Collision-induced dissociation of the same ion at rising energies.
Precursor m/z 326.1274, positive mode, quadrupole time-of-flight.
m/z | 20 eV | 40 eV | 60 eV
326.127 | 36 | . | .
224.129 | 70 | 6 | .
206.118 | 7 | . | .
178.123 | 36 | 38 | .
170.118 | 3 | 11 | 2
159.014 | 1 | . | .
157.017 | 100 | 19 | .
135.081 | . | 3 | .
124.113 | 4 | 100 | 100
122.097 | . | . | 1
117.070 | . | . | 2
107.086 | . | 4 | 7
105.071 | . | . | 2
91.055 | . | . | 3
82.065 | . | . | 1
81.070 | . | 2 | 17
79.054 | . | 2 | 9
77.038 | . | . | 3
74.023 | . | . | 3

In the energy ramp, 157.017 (C6H6ClN2O+) starts as the base peak and 124.113 (C8H14N+) ends as it.
Which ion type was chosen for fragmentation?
[M+H]+
Peak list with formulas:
224.129 C12H18NO3+; 178.123 C11H16NO+; 170.118 C9H16NO2+; 157.017 C6H6ClN2O+; 124.113 C8H14N+; 81.070 C6H9+
Q: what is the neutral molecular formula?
C15H20ClN3O3
Elucidated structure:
O=C(O)C1CC2CCCCC2N1C(=O)CCn1cc(Cl)cn1
Identify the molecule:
1-[3-(4-chloro-1H-pyrazol-1-yl)propanoyl]-octahydro-1H-indole-2-carboxylic acid
